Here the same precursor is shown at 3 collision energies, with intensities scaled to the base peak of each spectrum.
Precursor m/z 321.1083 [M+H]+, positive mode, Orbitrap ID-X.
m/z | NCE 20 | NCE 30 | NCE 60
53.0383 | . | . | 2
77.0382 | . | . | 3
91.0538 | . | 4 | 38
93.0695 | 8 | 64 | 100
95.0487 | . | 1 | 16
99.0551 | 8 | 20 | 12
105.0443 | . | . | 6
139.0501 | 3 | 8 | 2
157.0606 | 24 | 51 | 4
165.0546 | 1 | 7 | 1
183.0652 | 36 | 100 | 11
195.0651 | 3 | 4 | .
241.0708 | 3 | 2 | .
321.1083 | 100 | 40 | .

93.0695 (C7H9+) becomes the base peak at high energy, while 321.1083 (C15H17N2O6+) holds that role at low energy.
{"fragments": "183.0652 C9H11O4+, 157.0606 C6H9N2O3+, 99.0551 C4H7N2O+, 95.0487 C6H7O+, 93.0695 C7H9+, 91.0538 C7H7+", "formula": "C15H16N2O6", "smiles": "C(=O)(COC(=O)C1C2CC3OC(=O)C1C3C2)Nc1cc(C)on1"}
